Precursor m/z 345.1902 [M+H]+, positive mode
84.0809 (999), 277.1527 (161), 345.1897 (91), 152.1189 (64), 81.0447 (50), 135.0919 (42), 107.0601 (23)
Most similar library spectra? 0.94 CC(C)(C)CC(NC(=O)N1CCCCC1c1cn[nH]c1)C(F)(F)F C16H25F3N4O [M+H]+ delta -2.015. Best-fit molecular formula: C16H23F3N4O. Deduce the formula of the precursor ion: C16H24F3N4O+. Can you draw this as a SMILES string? O=C(NC1CCC(C(F)(F)F)CC1)N1CCCCC1c1cn[nH]c1. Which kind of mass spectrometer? Bruker timsTOF Pro 2. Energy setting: 20/40/60 eV combined. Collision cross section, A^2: 178.6.
